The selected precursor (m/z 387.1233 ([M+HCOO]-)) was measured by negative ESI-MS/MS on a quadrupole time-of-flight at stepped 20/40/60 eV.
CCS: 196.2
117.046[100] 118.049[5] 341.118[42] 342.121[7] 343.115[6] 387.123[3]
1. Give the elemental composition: C18H19ClN4O
2. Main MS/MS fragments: 341.118 C18H18ClN4O-, 117.046 C7H5N2-
3. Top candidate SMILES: c1(Cl)ccc(CNC(=O)NCCCn2cnc3ccccc32)cc1
